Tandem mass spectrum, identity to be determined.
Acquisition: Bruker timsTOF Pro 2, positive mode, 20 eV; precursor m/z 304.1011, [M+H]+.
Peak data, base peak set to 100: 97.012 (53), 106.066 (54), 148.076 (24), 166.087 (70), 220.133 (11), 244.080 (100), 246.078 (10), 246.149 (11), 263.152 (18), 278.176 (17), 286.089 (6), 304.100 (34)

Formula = C16H17NO3S
Groups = carboxylic acid, amide, benzene ring, thiophene
Smiles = c1cc(CCC(=O)O)ccc1NC(=O)CCc1cccs1
